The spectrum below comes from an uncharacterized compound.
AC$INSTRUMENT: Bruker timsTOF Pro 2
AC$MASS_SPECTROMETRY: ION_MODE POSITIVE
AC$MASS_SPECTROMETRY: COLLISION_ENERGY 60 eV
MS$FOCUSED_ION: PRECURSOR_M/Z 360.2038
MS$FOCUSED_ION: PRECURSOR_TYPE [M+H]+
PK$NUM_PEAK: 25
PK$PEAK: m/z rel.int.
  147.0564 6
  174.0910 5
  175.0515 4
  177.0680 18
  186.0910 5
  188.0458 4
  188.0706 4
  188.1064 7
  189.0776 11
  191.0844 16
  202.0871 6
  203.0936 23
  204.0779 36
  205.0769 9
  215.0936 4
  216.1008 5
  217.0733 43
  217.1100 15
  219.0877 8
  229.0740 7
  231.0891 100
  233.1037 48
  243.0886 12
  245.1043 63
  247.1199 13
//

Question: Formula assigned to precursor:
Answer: C18H26N5O3+
Question: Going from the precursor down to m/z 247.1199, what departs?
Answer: C6H11NO
Question: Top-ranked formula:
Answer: C18H25N5O3
Question: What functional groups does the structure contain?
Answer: lactam, methoxy, benzene ring, piperazine, pyrimidine
Question: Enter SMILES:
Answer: COc1cc2nc(N3CCN(CC(C)C)C(=O)C3)nc(N)c2cc1OC
Question: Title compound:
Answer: 4-(4-amino-6,7-dimethoxyquinazolin-2-yl)-1-(2-methylpropyl)piperazin-2-one
